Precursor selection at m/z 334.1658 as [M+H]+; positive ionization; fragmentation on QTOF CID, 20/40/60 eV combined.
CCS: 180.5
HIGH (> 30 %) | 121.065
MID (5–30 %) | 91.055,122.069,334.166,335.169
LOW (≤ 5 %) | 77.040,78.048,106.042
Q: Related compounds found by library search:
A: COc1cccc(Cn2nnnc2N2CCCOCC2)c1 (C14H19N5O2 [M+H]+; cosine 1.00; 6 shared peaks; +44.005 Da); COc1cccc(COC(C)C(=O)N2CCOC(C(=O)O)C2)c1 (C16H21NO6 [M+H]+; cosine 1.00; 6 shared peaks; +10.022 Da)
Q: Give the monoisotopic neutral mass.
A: 333.1576
Q: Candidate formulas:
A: C15H24FNO6 (-0.7 ppm), C18H23NO5 (+2.7 ppm), C16H28FNOS2 (-3.3 ppm), C16H25F2NO2S (+3.4 ppm), C14H25FN3O3P (-9.7 ppm); 33 CHNOPSFCl formulas within 10 ppm
Q: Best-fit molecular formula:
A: C18H23NO5
Q: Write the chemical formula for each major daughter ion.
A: 121.065 C8H9O+, 91.055 C7H7+, 77.040 C6H5+
Q: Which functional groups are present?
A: carboxylic acid, amide, methoxy, benzene ring
Q: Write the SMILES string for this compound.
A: COc1cccc(CN(CC2CCCO2)C(=O)C2CC2C(=O)O)c1
